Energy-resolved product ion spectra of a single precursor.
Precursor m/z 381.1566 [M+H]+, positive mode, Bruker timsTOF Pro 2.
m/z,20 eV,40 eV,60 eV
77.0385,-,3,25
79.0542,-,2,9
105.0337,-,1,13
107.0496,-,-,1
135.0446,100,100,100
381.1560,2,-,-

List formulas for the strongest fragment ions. 135.0446 C8H7O2+; 105.0337 C7H5O+; 77.0385 C6H5+
Provide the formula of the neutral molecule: C20H20N4O4
Translate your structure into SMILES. CCN(Cc1ccc2c(c1)OCO2)C(=O)CCc1nc(-c2ccccn2)no1
Can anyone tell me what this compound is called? N-[(1,3-dioxaindan-5-yl)methyl]-N-ethyl-3-[3-(pyridin-2-yl)-1,2,4-oxadiazol-5-yl]propanamide
